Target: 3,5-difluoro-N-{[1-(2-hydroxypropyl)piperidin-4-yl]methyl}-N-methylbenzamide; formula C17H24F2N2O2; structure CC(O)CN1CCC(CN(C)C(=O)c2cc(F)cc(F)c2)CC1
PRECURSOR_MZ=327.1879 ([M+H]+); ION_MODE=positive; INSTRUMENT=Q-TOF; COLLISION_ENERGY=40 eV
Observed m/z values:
141.015 (999), 156.139 (997), 138.128 (378), 98.097 (317), 309.177 (149), 327.187 (82), 109.089 (68), 252.120 (58), 113.020 (52), 110.096 (49), 184.057 (48), 70.066 (41), 154.123 (40), 96.081 (38), 81.070 (37), 127.035 (29), 102.092 (29), 154.046 (24), 79.054 (21), 172.057 (20)
CCS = 176.0
